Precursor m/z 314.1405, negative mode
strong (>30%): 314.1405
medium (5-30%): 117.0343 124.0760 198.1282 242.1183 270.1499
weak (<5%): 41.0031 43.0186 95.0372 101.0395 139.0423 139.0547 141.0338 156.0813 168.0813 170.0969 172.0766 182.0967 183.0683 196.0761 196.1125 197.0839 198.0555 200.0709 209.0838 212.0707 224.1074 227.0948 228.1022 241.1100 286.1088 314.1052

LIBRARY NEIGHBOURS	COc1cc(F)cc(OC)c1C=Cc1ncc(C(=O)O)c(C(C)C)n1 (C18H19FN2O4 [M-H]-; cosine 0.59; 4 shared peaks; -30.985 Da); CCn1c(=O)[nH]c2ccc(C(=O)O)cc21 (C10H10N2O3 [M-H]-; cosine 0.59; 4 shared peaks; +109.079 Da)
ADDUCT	[M-H]-
FORMULA	C18H21NO4
PRECURSOR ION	C18H20NO4-
NAME	ethyl 4-hydroxy-2-methyl-6-oxo-5-phenyl-1-propyl-1,6-dihydro-3-pyridinecarboxylate
SMILES	CCCn1c(C)c(C(=O)OCC)c(O)c(-c2ccccc2)c1=O
INSTRUMENT	Orbitrap ID-X, MSn scans merged into one pseudo-MS2
COLLISION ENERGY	merged NCE 20/40/45/60
